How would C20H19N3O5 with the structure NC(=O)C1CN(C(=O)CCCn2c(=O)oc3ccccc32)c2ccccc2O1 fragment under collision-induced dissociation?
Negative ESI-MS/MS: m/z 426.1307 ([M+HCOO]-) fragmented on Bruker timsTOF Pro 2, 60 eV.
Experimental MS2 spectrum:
134.0608 43 C8H8NO-
134.0247 100 C7H4NO2-
132.0442 2 C8H6NO-
131.0617 3 C8H7N2-
118.0282 5 C7H4NO-
Ion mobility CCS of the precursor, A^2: 196.5
